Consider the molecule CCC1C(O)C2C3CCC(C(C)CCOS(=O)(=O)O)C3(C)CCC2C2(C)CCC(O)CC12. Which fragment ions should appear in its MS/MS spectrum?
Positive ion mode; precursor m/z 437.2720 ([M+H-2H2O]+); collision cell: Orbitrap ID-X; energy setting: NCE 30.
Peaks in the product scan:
+++, above 30% of base peak: 81.070 [C6H9+]; 95.086 [C7H11+]; 149.133 [C11H17+]; 177.164 [C13H21+]; 189.164 [C14H21+]
